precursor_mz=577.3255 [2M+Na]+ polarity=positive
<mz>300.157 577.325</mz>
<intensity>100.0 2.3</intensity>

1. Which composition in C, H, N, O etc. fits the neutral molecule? C16H23NO3
2. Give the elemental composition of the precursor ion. C32H46N2NaO6+
3. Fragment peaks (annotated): 300.157 C16H23NNaO3+
4. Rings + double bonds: 6
5. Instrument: Bruker timsTOF Pro 2
6. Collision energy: 20 eV
7. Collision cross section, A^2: 242.4
